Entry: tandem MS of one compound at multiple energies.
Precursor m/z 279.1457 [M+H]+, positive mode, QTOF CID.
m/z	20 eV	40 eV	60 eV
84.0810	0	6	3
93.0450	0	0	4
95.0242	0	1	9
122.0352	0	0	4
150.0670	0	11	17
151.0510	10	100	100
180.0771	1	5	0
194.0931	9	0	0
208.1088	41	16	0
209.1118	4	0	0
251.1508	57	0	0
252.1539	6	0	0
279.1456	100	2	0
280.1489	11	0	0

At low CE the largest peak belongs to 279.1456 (C13H19N4O3+); by high CE, 151.0510 (C7H7N2O2+) is largest.
Fragments	251.1508 C12H19N4O2+; 208.1088 C10H14N3O2+; 151.0510 C7H7N2O2+; 150.0670 C7H8N3O+
Formula	C13H18N4O3
Smiles	CC1C(=O)NCCCN1C(=O)c1cc2n(n1)CCCO2
